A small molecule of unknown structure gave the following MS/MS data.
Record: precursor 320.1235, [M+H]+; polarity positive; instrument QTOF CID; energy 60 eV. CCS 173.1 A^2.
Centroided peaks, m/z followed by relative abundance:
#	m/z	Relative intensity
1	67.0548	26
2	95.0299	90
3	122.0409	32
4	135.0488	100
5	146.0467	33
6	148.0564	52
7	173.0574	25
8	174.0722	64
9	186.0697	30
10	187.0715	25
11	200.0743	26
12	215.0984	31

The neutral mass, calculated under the [M+H]+ assumption, is 320.1235 - 1.0073 = 319.1162 Da.
48 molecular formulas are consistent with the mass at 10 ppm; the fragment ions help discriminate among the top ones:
C13H19F2N3O2S -1.2 ppm, 94%
C11H13F4N7 -2.0 ppm, 95%
C16H18FN3OS +2.4 ppm, 100%
C9H15F2N9S +7.2 ppm, 95%
Final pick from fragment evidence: C16H18FN3OS, at +2.4 ppm, RDBE 9.
Fragment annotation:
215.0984 C13H12FN2+, loss of C3H7NOS
200.0743 C12H9FN2+, loss of C4H10NOS
95.0299 C6H4F+, loss of C10H15N3OS
Fragment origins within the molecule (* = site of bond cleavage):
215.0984 *Cc1nn(-c2ccc(F)cc2)c2c1CCC2
200.0743 *c1nn(-c2ccc(F)cc2)c2c1CCC2
95.0299 *c1ccc(F)cc1
Formula C16H18FN3OS - structure NC(=O)CCSCc1nn(-c2ccc(F)cc2)c2c1CCC2.
